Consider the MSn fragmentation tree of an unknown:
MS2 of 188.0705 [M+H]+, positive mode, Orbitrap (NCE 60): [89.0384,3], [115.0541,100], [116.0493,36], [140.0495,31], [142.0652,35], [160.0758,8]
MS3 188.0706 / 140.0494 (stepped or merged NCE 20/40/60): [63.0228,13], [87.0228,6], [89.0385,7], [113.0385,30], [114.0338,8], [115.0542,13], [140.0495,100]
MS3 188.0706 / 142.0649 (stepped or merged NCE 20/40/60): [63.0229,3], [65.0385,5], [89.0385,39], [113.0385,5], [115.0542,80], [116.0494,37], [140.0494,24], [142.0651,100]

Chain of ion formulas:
C11H10NO2+, minus CH4O2 gives C10H6N+
C11H10NO2+, minus CH2O2 gives C10H8N+
{"formula": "C11H9NO2", "class": "Organoheterocyclic compounds / Quinolines and derivatives", "smiles": "Cc1cc(C(=O)O)nc2ccccc12", "name": "4-methylquinoline-2-carboxylic acid"}
